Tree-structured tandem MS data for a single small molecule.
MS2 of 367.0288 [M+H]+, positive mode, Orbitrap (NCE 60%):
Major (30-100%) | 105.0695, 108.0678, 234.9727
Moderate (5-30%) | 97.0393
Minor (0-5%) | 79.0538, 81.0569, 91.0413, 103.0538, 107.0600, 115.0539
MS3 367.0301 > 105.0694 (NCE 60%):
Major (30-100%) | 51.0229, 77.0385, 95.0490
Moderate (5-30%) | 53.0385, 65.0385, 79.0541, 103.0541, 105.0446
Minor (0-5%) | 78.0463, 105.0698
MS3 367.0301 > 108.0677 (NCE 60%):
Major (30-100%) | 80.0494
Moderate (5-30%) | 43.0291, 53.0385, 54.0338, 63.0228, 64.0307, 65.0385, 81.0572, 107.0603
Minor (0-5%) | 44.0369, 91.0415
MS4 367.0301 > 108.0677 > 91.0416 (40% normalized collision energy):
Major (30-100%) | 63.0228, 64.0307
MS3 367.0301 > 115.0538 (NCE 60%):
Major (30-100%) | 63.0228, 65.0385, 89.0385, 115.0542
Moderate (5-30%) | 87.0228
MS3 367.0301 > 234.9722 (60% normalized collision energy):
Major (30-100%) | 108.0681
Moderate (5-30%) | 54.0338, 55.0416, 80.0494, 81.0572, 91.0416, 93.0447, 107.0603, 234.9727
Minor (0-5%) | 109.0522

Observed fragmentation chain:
C15H16IN2O+ -(C7H7IN2O)-> C8H9+
C15H16IN2O+ -(C9H8IO)-> C6H8N2+ -(H3N)-> C6H5N+
C15H16IN2O+ -(C6H9IN2O)-> C9H7+
C15H16IN2O+ -(C9H8O)-> C6H8IN2+
1. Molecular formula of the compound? C15H15IN2O
2. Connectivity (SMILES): c1cccc(CC(=O)Nc2ccc(I)c(C)n2)c1C
